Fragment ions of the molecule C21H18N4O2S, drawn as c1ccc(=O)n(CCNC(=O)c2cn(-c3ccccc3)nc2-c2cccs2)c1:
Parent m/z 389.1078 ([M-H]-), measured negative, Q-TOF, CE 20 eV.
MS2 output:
94.0301=100
163.0506=20
225.0507=55
389.1077=85
Ion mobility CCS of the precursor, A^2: 198.9
